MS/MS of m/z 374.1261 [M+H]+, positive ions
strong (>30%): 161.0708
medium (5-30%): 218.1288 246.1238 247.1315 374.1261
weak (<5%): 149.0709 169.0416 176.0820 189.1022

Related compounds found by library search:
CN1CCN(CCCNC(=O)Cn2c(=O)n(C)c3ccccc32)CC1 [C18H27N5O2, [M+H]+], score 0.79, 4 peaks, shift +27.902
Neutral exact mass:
373.1193
Which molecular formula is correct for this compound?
C19H20ClN3O3
Product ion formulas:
246.1238 C13H16N3O2+, 218.1288 C12H16N3O+, 161.0708 C9H9N2O+
Annotation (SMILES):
Cn1nc(CNC(=O)C(C)(C)Oc2ccc(Cl)cc2)cc1-c1ccco1
MS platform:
Orbitrap ID-X
CE:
20% (normalized)
